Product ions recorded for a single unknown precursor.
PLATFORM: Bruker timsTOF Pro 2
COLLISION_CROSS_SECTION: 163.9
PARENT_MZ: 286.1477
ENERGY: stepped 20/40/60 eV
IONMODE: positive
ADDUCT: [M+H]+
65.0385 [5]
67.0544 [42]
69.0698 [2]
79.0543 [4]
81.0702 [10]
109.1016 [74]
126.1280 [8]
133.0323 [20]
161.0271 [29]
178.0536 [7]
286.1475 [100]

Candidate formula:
C14H23NO3S
Compound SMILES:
O=C(NC1CCC2(CC1)CC2)C1CCS(=O)(=O)CC1
What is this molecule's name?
1,1-dioxo-N-{spiro[2.5]octan-6-yl}-1lambda6-thiane-4-carboxamide
